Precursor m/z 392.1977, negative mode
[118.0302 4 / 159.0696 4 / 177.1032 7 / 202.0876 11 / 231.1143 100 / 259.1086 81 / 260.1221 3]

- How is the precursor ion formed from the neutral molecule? [M-H]-
- Elemental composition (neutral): C23H27N3O3
- Peak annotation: 259.1086 C14H15N2O3-; 231.1143 C13H15N2O2-; 202.0876 C12H12NO2-; 177.1032 C10H13N2O-; 159.0696 C10H9NO-; 118.0302 C7H4NO-
- Which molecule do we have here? N-{4-[(dimethylcarbamoyl)methyl]phenyl}-1-(2-ethylphenyl)-5-oxopyrrolidine-3-carboxamide
- Annotated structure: O=C(Cc1ccc(NC(=O)C2CC(=O)N(c3ccccc3CC)C2)cc1)N(C)C
- Instrument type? Bruker timsTOF Pro 2
- Energy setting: 40 eV
- Collision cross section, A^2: 220.4
